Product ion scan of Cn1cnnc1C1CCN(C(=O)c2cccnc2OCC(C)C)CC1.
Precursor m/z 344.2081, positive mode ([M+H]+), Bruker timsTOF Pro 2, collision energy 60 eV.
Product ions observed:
122.0247;1000, 94.0295;729, 167.1300;641, 150.1035;325, 82.0656;307
84.0560;160, 165.1142;124, 66.0340;62, 109.0770;59, 67.0184;26
84.0813;26, 80.0497;25
CCS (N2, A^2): 180.7
